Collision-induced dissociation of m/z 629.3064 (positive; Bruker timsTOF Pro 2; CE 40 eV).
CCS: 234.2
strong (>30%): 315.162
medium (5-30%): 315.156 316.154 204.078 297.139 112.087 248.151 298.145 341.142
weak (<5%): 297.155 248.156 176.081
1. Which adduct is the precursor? [2M+H]+
2. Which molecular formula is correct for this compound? C15H18N6O2
3. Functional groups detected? amide; imidazole; pyrazole; pyrimidine
4. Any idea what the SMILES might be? Cc1nc2cc(=O)[nH]n2c(C)c1CC(=O)NCCc1ncc[nH]1
